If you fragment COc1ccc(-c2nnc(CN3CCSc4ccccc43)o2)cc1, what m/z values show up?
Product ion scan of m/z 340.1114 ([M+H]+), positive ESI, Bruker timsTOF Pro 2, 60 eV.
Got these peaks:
77.0389; 8% "C6H5+"
107.0496; 4% "C7H7O+"
109.0112; 18% "C6H5S+"
130.0656; 8% "C9H8N+"
135.0448; 14%
136.0223; 100% "C7H6NS+"
149.0300; 8% "C8H7NS+"
164.0538; 15% "C9H10NS+"
CCS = 181.4
